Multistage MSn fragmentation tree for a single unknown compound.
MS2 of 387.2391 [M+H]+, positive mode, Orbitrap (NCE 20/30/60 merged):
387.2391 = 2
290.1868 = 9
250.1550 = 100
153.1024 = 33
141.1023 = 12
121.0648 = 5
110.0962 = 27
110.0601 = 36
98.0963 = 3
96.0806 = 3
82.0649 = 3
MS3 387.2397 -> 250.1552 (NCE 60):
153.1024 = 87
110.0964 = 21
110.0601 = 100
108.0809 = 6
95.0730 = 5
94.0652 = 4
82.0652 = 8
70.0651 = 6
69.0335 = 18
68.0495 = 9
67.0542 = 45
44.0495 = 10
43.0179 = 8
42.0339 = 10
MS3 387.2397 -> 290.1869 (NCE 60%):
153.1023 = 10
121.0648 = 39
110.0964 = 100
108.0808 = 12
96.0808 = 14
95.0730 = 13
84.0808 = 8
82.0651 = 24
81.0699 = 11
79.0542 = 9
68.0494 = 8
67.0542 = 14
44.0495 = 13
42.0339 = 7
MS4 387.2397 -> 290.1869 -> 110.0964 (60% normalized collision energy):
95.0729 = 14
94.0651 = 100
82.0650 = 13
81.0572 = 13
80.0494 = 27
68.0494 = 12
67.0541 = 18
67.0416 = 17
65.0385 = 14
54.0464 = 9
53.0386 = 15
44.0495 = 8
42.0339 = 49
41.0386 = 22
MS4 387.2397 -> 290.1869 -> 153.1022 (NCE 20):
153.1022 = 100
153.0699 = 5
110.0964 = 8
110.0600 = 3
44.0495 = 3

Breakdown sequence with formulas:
C21H31N4O3+ -(C8H11NO)-> C13H20N3O2+
C21H31N4O3+ -(C5H7NO)-> C16H24N3O2+ -(C9H12N2O2)-> C7H12N+
C21H31N4O3+ -(C5H7NO)-> C16H24N3O2+ -(C8H11NO)-> C8H13N2O+
Neutral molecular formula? C21H30N4O3
Enter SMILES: Cc1nc(CN2CCC(CNC(=O)NCc3cccc(CO)c3)CC2)oc1C
